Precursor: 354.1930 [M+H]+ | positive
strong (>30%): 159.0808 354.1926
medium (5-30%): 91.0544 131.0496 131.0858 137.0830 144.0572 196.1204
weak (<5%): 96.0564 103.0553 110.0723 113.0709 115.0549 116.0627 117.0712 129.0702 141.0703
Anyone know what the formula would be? C19H23N5O2. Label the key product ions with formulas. 159.0808 C11H11O+, 131.0496 C9H7O+, 91.0544 C7H7+. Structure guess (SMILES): c1(CC)oc2ccccc2c1CN(C)C(=O)C1Cn2c(C)nnc2CN1. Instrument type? Bruker timsTOF Pro 2. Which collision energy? 20/40/60 eV combined. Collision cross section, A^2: 183.3.
